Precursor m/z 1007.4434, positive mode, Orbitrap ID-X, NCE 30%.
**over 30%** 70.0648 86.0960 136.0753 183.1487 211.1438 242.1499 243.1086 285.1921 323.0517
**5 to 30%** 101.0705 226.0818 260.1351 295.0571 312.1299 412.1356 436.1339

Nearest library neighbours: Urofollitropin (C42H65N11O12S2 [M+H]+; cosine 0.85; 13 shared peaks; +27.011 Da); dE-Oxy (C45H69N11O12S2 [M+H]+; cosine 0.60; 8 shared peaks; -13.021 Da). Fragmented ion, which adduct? [M+H]+. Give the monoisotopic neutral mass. 1006.4365. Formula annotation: C43H66N12O12S2. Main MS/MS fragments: 285.1921 C13H25N4O3+; 242.1499 C11H20N3O3+; 86.0960 C5H12N+. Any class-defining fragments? 136.0753 = tyrosine immonium, 86.0960 = leucine/isoleucine immonium, 70.0648 = pyrrolinium (proline/pyrrolidine immonium). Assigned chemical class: Organic acids and derivatives > Carboxylic acids and derivatives > Amino acids, peptides, and analogues. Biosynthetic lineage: Amino acids and Peptides; Oligopeptides. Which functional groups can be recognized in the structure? amide; lactam; phenol; primary amine; benzene ring; pyrrolidine. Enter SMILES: CCC(C)C1NC(=O)C(Cc2ccc(O)cc2)NC(=O)C(N)CSSCC(C(=O)N2CCCC2C(=O)NC(CC(C)C)C(=O)NCC(N)=O)NC(=O)C(CC(N)=O)NC(=O)C(CCC(N)=O)NC1=O. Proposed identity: oxystin. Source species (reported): Oxystelma esculentum.
